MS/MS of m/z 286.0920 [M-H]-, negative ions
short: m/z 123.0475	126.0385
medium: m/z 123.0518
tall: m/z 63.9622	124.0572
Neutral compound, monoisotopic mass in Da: 287.0991. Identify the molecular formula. C13H18FNO3S. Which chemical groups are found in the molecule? aniline nitrogen; sulfonamide; benzene ring; aryl fluoride. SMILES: Cc1cc(F)ccc1NS(=O)(=O)CC1CCCCO1. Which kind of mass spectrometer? Bruker timsTOF Pro 2. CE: 60 eV. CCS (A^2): 164.0.
